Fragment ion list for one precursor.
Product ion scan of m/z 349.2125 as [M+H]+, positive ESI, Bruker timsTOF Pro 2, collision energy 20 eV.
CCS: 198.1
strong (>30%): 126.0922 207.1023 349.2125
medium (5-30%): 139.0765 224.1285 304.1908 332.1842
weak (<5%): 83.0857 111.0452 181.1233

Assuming [M+H]+, subtracting the adduct gives 349.2125 - 1.0073 = 348.2052 Da for the neutral.
30 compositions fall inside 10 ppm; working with C19H28N2O4 (+0.9 ppm; RDBE 7).
Main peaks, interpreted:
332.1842 C19H26NO4+, loss of ammonia (H3N)
304.1908 C18H26NO3+, loss of formamide (or NH3 + CO) (CH3NO)
224.1285 C12H18NO3+, loss of C7H11NO
207.1023 C12H15O3+, loss of C7H14N2O
139.0765 C8H11O2+, loss of C11H18N2O2
126.0922 C7H12NO+, loss of C12H17NO3
Final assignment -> N-(4-carbamoylcyclohexyl)-3-ethoxy-4-propoxybenzamide, C19H28N2O4, CCCOc1ccc(C(=O)NC2CCC(C(N)=O)CC2)cc1OCC
